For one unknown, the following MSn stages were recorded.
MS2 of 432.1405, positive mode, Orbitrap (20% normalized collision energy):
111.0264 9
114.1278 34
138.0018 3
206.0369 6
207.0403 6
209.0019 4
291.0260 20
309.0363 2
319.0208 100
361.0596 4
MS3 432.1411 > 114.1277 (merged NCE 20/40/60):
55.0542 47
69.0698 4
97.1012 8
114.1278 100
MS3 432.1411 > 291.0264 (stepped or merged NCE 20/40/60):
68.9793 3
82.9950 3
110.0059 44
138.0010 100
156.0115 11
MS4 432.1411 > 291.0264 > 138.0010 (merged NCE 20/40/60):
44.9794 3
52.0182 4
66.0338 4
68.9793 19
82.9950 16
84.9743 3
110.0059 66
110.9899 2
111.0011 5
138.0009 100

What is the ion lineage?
C21H26N3O3S2+ -(C14H10N2O3S2)-> C7H16N+
Which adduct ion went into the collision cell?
[M]+
Q: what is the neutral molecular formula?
C21H26N3O3S2+
Propose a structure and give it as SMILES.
CCC1CCCCN1C(=O)C[N+]1=C2C=CSC2C(=O)N(CCc2cccs2)C1=O
